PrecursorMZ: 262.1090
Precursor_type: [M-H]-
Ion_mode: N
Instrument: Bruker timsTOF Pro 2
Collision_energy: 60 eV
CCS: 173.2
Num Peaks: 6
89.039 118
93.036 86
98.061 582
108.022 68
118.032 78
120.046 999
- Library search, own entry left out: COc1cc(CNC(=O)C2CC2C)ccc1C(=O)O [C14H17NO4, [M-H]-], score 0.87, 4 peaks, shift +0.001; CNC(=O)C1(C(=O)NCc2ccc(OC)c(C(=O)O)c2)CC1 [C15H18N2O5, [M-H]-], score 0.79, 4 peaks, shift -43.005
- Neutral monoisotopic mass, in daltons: 263.1158
- Formula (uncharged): C14H17NO4
- Identify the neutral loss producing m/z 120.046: C7H10O3
- What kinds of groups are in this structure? carboxylic acid; amide; methoxy; benzene ring
- Deduced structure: COc1cc(CNC(=O)C2CCC2)ccc1C(=O)O
